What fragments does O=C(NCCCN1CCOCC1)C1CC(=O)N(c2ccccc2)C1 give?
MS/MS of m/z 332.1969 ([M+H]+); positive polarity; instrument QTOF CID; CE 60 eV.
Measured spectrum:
m/z,Int.
77.039,15
79.055,8
84.045,8
100.076,8
106.066,100
112.040,13
112.076,4
128.108,3
140.071,12
Ion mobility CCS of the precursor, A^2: 171.3
